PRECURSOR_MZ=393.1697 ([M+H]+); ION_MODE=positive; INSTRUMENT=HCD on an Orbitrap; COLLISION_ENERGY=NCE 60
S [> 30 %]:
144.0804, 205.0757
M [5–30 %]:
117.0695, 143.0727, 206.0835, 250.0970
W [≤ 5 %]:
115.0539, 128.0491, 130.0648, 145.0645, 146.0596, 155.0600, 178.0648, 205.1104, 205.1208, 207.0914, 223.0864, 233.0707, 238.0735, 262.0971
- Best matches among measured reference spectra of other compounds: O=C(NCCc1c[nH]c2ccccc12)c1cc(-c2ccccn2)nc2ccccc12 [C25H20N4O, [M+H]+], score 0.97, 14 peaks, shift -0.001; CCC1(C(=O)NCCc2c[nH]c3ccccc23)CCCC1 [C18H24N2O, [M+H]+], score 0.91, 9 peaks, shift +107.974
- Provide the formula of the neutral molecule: C25H20N4O
- What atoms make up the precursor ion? C25H21N4O+
- What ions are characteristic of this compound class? 130.0648 = indolylmethyl (quinolinium)
- Any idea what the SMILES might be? c1[nH]c2ccccc2c1CCNC(=O)c1cc(-c2cccnc2)nc2ccccc12
